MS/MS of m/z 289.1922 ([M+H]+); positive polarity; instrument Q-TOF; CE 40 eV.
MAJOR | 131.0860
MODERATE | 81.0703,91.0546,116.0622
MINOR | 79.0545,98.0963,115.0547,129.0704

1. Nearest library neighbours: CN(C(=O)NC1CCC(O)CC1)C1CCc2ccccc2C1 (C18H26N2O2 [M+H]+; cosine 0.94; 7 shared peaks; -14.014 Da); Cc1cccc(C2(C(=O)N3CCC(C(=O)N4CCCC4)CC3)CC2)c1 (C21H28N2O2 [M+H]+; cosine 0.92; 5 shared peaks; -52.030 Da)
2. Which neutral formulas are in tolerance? C17H24N2O2 (+4.0 ppm), C12H25ClN6 (+6.9 ppm), C10H21FN8O (+9.3 ppm); 13 CHNOPSFCl formulas within 10 ppm
3. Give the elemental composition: C17H24N2O2
4. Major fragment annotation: 131.0860 C10H11+; 91.0546 C7H7+; 81.0703 C6H9+
5. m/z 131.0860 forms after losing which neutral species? C7H14N2O2
6. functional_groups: alcohol, urea, benzene ring
7. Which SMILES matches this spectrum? c1cc(C)c2c(c1)C(NC(=O)NC(C)(CO)C1CC1)CC2
